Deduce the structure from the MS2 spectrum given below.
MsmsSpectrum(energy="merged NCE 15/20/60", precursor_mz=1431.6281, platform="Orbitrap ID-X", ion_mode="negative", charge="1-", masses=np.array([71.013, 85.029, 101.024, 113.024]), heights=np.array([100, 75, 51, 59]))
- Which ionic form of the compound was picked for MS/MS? [M+HCOO]-
- So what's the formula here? C63H102O33
- Structure, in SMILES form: CC1OC(OC2C(OC(=O)C34CCC(C)(C)CC3C3=CCC5C6(C)CC(O)C(OC7OC(CO)C(OC8OC(CO)C(O)C(O)C8O)C(O)C7O)C(C)(CO)C6C(O)CC5(C)C3(C)CC4O)OCC(O)C2O)C(O)C(O)C1OC1OCC(O)C(OC2OCC(O)(CO)C2O)C1O
